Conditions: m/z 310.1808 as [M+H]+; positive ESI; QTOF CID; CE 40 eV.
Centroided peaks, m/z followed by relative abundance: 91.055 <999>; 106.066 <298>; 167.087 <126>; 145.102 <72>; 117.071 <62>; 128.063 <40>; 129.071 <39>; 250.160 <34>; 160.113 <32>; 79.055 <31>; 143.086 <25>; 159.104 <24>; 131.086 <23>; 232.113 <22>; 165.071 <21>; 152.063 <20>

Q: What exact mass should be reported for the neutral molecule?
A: 309.1729
Q: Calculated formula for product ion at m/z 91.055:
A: C7H7+
Q: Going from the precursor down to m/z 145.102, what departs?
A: C9H11NO2
Q: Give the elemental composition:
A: C20H23NO2
Q: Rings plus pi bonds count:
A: 10
Q: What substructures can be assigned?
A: amide; methoxy; benzene ring
Q: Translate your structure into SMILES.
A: COC(C(=O)NCC1(c2ccccc2)CCC1)c1ccccc1
Q: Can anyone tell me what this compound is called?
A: 2-methoxy-2-phenyl-N-[(1-phenylcyclobutyl)methyl]acetamide
